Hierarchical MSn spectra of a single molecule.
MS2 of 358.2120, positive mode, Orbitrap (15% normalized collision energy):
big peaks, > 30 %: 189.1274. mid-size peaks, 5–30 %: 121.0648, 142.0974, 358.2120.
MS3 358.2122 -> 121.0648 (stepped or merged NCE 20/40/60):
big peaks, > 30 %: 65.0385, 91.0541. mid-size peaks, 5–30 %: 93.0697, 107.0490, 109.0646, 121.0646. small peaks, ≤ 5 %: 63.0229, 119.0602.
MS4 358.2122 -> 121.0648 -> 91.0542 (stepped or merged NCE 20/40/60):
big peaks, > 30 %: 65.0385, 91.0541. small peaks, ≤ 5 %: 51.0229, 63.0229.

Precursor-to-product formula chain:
C20H28N3O3+ -(C12H19N3O2)-> C8H9O+ -(CH2O)-> C7H7+
Question: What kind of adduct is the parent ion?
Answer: [M+H]+
Question: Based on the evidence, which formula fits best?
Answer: C20H27N3O3
Question: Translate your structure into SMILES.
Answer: COc1ccccc1C1(C(=O)N2CCN3C(=O)NCC3C2)CCCCC1
